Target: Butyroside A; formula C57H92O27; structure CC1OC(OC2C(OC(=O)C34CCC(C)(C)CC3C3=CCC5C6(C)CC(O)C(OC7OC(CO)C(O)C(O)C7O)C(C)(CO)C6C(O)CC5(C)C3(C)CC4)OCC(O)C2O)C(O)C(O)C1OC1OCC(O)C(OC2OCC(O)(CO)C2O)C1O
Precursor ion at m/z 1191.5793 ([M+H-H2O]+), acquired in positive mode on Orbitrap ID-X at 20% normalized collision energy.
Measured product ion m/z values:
111.0438,36; 243.0861,54 "C11H15O6+"; 265.0919,34 "C10H17O8+"; 279.1074,83 "C11H19O8+"; 451.3209,60; 469.3314,100
